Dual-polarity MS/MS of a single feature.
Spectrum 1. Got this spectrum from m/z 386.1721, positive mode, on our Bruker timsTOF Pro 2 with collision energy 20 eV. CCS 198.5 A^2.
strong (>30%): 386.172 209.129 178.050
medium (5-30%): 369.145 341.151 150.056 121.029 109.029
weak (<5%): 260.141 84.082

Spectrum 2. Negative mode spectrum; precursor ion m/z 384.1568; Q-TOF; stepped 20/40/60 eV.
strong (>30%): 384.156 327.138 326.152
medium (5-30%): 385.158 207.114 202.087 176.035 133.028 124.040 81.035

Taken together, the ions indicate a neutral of 385.1648 from 386.1721 as [M+H]+; 385.1641 from 384.1568 as [M-H]-.
Determine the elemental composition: C20H23N3O5
Formula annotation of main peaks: from the [M-H]- precursor, 327.138 C18H19N2O4-, 326.152 C18H20N3O3-, 207.114 C11H15N2O2-, 133.028 C8H5O2-, 124.040 C6H6NO2-
Name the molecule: N-{1-[2-(carbamoylmethoxy)benzoyl]piperidin-4-yl}-2-methylfuran-3-carboxamide
Structure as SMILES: Cc1occc1C(=O)NC1CCN(C(=O)c2ccccc2OCC(N)=O)CC1
